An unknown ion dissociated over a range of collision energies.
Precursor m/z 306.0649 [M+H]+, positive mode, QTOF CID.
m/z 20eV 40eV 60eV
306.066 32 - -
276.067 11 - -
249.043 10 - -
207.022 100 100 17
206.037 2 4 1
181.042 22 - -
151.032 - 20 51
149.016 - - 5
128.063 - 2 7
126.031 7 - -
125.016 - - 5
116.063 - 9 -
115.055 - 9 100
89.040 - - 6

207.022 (C11H8ClO2+) rules the low-energy spectrum, and 115.055 (C9H7+) rules the high-energy one.
Product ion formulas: 207.022 C11H8ClO2+; 181.042 C10H10ClO+; 151.032 C9H8Cl+; 115.055 C9H7+. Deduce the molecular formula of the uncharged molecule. C14H12ClN3O3. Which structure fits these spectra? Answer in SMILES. Cc1cc2oc(C(=O)Nc3nonc3C)c(C)c2cc1Cl.
